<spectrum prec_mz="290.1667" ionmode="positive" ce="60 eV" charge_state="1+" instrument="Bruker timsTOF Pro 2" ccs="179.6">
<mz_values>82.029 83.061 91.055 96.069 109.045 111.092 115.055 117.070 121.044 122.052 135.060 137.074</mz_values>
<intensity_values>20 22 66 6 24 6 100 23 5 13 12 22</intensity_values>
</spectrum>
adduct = [M+H]+
neutral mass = 289.1590
precursor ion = C16H21FN3O+
fragments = 117.070 C9H9+; 115.055 C9H7+; 109.045 C7H6F+; 91.055 C7H7+; 83.061 C4H7N2+
diagnostic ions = 109.045 = fluorobenzyl; 91.055 = benzyl/tropylium
formula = C16H20FN3O
rdbe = 8
groups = amide; benzene ring; pyrazole; aryl fluoride
smiles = CCc1nn(C)cc1C(=O)NC(C)c1ccc(F)c(C)c1
